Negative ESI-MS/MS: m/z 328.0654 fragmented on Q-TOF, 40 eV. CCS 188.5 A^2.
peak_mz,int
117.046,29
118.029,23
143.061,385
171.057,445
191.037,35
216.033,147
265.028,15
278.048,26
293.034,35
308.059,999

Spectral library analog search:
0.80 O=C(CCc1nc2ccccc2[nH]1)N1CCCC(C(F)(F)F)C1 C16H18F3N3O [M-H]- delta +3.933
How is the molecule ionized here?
[M-H]-
Computed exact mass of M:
329.0731
Candidate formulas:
C17H13ClFN3O (-1.3 ppm), C14H16FNO5S (-2.0 ppm), C9H15Cl2F2N7 (-2.2 ppm), C10H9F6N5O (+4.7 ppm); 74 CHNOPSFCl formulas within 10 ppm
Formula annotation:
C17H13ClFN3O
Write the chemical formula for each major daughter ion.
308.059 C17H11ClN3O-, 216.033 C11H7ClN3-, 191.037 C10H8ClN2-, 171.057 C10H7N2O-, 143.061 C9H7N2-
What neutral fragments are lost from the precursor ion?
FH (hydrogen fluoride) to 308.059
IHD?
12
Structure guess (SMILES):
Cc1c(C(=O)Nc2ccccc2F)n[nH]c1-c1ccc(Cl)cc1
